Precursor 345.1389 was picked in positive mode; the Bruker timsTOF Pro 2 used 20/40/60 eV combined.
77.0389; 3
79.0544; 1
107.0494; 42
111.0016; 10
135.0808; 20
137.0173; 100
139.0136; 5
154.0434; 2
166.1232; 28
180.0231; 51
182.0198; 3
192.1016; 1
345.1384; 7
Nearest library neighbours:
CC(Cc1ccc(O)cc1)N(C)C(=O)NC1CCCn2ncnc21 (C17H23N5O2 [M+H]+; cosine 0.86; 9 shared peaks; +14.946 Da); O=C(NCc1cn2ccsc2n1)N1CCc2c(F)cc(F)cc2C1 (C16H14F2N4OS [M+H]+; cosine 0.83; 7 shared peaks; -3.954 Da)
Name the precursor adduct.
[M+H]+
Candidate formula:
C17H20N4O2S
Elemental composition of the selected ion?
C17H21N4O2S+
Major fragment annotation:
180.0231 C7H6N3OS+, 137.0173 C6H5N2S+, 107.0494 C7H7O+
What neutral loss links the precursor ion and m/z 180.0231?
C10H15NO
Degree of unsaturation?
10
Present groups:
phenol, urea, benzene ring, imidazole, thiazole
Enter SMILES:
CC(Cc1ccc(O)cc1)N(C)C(=O)NCc1cn2ccsc2n1
Proposed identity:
1-[1-(4-hydroxyphenyl)propan-2-yl]-3-({imidazo[2,1-b][1,3]thiazol-6-yl}methyl)-1-methylurea
